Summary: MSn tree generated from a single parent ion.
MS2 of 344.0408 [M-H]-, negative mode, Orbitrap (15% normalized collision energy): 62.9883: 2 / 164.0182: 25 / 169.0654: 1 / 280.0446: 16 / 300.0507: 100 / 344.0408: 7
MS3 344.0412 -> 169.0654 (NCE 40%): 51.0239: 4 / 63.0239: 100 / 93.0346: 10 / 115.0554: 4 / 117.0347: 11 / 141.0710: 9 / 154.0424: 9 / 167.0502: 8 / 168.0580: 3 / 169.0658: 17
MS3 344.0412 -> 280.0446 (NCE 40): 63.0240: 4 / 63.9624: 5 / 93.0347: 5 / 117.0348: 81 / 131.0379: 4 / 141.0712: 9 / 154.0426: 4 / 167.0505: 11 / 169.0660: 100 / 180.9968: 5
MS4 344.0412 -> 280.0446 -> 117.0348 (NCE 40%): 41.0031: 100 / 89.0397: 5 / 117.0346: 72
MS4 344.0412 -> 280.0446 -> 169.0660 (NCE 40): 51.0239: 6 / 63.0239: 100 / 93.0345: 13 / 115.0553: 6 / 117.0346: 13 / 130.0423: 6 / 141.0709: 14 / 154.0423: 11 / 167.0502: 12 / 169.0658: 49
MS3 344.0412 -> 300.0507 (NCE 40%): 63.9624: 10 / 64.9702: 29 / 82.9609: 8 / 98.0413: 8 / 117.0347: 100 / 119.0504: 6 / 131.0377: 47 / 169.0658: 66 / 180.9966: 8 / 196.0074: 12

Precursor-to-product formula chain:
C14H12F2NO5S- -(CHFO2)-> C13H11FNO3S- -(C5H6FNO2S)-> C8H5O-
C14H12F2NO5S- -(CO2)-> C13H12F2NO3S-
{"formula": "C14H13F2NO5S", "smiles": "C1C(C(=O)O)C(F)(F)CCN1S(=O)(=O)c1cc2ccccc2o1"}
